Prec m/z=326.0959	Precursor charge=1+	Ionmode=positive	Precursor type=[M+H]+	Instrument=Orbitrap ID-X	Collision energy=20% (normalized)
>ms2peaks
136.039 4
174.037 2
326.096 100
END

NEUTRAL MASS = 325.0885
FORMULA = C17H15N3O2S
PRECURSOR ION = C17H16N3O2S+
FRAGMENTS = 136.039 C7H6NO2+
SMILES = COc1ncccc1C(=O)NCc1cncc(-c2ccsc2)c1
